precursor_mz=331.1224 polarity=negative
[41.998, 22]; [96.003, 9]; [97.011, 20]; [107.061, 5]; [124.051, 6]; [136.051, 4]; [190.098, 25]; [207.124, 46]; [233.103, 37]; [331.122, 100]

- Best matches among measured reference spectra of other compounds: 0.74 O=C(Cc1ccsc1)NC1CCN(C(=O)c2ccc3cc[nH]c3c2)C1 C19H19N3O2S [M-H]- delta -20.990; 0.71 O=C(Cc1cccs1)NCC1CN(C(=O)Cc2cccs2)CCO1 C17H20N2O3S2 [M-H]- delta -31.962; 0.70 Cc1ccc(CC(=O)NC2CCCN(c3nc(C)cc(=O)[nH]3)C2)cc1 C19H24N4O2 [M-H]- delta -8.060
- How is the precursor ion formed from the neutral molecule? [M-H]-
- Which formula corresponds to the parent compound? C16H20N4O2S
- Write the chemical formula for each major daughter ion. 233.103 C11H13N4O2-; 207.124 C10H15N4O-; 190.098 C10H12N3O-; 124.051 C5H6N3O-; 107.061 C6H7N2-; 97.011 C5H5S-; 96.003 C5H4S-; 41.998 CNO-
- Which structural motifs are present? amide, piperidine, thiophene, pyrimidine
- Best-matching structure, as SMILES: Cc1cc(=O)nc(N2CCC(NC(=O)Cc3cccs3)CC2)[nH]1
- Instrument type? Orbitrap ID-X
- CE: stepped or merged NCE 20/45/60
